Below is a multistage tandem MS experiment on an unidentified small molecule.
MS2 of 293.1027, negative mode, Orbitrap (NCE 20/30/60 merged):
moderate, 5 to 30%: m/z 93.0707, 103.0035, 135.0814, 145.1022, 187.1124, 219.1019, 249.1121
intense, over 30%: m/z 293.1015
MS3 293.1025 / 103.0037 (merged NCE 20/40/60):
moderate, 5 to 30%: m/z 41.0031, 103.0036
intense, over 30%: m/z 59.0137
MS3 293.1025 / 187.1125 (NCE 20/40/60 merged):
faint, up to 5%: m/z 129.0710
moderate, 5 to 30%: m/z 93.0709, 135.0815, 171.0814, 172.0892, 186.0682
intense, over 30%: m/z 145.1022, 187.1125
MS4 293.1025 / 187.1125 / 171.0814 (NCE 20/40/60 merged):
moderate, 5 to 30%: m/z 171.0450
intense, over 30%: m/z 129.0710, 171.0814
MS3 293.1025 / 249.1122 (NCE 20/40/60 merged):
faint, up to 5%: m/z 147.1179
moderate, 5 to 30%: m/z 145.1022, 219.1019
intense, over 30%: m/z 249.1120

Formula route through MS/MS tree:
C15H17O6-, minus C12H14O2 gives C3H3O4-
C15H17O6-, minus C2H2O5 gives C13H15O-, minus CH4 gives C12H11O-
C15H17O6-, minus CO2 gives C14H17O4-
Which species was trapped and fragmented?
[M-H]-
Give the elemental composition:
C15H18O6
How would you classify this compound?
Terpene lactones
2D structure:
CC1=CC23C(COC(=O)C2(O)CO)C(C(=O)O)=CC3C1C
What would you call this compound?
Pentalenolactone O
